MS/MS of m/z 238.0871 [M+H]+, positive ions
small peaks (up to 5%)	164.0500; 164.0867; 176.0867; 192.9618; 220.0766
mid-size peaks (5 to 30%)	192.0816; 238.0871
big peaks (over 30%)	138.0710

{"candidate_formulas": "C8H11N7S (+0.7 ppm), C12H12FNO3 (-1.3 ppm), C15H11NO2 (+3.6 ppm), C7H12F5NO2 (+4.2 ppm); 8 CHNOPSFCl formulas within 5 ppm", "formula": "C12H12FNO3", "precursor_ion": "C12H13FNO3+", "rdbe": "7", "smiles": "Cc1cc(N2CC(C(=O)O)CC2=O)ccc1F", "name": "1-(4-fluoro-3-methylphenyl)-5-oxopyrrolidine-3-carboxylic acid", "instrument": "Orbitrap ID-X", "collision_energy": "NCE 30"}
